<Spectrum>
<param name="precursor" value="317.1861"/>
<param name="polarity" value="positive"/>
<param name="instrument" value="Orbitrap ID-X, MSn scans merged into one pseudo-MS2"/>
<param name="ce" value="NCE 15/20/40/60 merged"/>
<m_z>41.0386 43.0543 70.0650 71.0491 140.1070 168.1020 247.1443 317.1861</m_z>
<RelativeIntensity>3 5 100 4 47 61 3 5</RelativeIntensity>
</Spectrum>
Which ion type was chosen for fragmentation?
[M+H]+
Monoisotopic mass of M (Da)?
316.1787
Which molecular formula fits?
C18H24N2O3
Annotation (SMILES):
CCCC(=O)N1CCCC1C(=O)NC1COc2ccccc2C1
